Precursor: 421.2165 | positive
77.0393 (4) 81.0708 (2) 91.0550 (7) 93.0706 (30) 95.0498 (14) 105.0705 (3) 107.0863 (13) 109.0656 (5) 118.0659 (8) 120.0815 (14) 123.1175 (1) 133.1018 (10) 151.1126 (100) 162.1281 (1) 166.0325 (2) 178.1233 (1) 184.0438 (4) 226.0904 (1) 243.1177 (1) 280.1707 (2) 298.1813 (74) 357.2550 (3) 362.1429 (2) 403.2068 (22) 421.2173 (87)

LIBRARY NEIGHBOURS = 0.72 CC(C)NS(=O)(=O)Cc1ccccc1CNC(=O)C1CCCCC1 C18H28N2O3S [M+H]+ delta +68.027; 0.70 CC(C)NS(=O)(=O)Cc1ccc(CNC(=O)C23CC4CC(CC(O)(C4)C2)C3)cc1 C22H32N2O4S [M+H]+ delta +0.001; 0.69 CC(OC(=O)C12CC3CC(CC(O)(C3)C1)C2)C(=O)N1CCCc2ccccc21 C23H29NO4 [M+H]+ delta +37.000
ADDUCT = [M+H]+
FORMULA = C22H32N2O4S
FRAGMENTS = 403.2068 C22H31N2O3S+; 298.1813 C19H24NO2+; 151.1126 C10H15O+; 133.1018 C10H13+; 120.0815 C8H10N+; 107.0863 C8H11+; 95.0498 C6H7O+; 93.0706 C7H9+
NEUTRAL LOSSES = H2O (water) to 403.2068
SMILES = CC(C)NS(=O)(=O)Cc1ccccc1CNC(=O)C12CC3CC(CC(O)(C3)C1)C2
NAME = 3-hydroxy-N-[(2-{[(propan-2-yl)sulfamoyl]methyl}phenyl)methyl]adamantane-1-carboxamide
INSTRUMENT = Bruker timsTOF Pro 2
COLLISION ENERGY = 20/40/60 eV combined
CCS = 199.2
